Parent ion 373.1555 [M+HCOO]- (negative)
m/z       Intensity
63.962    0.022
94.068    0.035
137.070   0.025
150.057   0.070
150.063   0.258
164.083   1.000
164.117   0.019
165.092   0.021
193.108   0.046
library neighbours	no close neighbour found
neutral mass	328.1569
formula	C14H24N4O3S
fragments	164.083 C8H10N3O-
rdbe	5
groups	amide, sulfonamide, pyrrolidine, pyrazole
smiles	Cn1cc(C2CN(S(=O)(=O)CC(C)(C)C)CC2C(N)=O)cn1
instrument	Bruker timsTOF Pro 2
collision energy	40 eV
ccs	183.5
